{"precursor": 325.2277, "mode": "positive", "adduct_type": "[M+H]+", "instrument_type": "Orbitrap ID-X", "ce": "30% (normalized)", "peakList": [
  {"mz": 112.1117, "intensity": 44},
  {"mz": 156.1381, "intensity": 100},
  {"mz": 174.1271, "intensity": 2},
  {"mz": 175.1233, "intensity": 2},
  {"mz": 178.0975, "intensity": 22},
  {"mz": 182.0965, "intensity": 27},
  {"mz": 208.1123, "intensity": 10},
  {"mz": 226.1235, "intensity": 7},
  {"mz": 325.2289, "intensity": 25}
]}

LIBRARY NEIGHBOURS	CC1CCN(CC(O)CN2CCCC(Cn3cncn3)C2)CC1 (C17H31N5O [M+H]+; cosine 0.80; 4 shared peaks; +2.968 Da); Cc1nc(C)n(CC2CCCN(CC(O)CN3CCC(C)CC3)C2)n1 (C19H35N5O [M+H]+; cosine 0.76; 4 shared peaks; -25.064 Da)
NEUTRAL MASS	324.2202
FORMULA	C21H28N2O
FRAGMENTS	182.0965 C13H12N+; 156.1381 C9H18NO+; 112.1117 C7H14N+
SMILES	OC(CN1CCCCCC1)CN(c1ccccc1)c1ccccc1
